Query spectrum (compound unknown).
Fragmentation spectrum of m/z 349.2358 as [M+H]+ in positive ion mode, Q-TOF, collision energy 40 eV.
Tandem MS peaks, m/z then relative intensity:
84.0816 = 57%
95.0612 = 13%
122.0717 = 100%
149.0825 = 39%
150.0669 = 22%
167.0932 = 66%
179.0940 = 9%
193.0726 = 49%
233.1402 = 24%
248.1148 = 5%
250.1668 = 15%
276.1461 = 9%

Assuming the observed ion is [M+H]+, M is 349.2358 - 1.0073 = 348.2285 Da.
22 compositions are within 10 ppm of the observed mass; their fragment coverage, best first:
C17H28N6O2 +3.3 ppm, 100%
C12H29ClN10 +5.8 ppm, 66%
C12H26F2N10 -7.1 ppm, 66%
C16H32N2O6 +7.1 ppm, 65%
C17H36N2OS2 +4.6 ppm, 57%
Formula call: C17H28N6O2 | +3.3 ppm | RDBE 7
Observed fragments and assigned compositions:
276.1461 C13H18N5O2+, loss of C4H11N
250.1668 C12H20N5O+, loss of C5H9NO
233.1402 C12H17N4O+, loss of C5H12N2O
167.0932 C7H11N4O+, loss of C10H18N2O
150.0669 C7H8N3O+, loss of C10H21N3O
149.0825 C7H9N4+, loss of C10H20N2O2
122.0717 C6H8N3+, loss of C11H21N3O2
95.0612 C5H7N2+, loss of C12H22N4O2
84.0816 C5H10N+, loss of C12H19N5O2; tetrahydropyridinium (piperidine type)
Confirmed: CNc1nc(C)cc(C(=O)NC2CCN(C(=O)NC(C)(C)C)CC2)n1 (C17H28N6O2).
